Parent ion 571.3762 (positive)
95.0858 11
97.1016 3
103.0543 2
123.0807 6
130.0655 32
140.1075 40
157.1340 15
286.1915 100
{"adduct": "[2M+H]+", "formula": "C17H23N3O", "fragments": "286.1915 C17H24N3O+, 140.1075 C8H14NO+, 130.0655 C9H8N+", "rdbe": "8", "smiles": "CC(NCC1CCC(C(N)=O)CC1)c1cccc(C#N)c1", "instrument": "Bruker timsTOF Pro 2", "collision_energy": "20/40/60 eV combined", "ccs": "237.6"}
